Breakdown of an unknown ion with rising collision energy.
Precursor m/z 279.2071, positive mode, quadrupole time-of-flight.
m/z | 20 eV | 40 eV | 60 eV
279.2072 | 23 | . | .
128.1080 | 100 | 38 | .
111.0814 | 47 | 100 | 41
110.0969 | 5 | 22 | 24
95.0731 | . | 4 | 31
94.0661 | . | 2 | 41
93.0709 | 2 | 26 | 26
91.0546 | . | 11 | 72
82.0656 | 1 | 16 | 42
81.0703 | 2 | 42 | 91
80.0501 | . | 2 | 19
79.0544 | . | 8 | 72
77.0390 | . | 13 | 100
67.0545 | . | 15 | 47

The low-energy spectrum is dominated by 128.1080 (C7H14NO+), the high-energy spectrum by 77.0390 (C6H5+).
{"adduct": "[M+H]+", "fragments": "128.1080 C7H14NO+; 111.0814 C7H11O+; 110.0969 C7H12N+; 95.0731 C6H9N+; 94.0661 C6H8N+; 93.0709 C7H9+; 91.0546 C7H7+; 82.0656 C5H8N+", "formula": "C16H26N2O2", "smiles": "O=C(NC1CCC2(CC1)CC2)NC1CC12CCOCC2"}
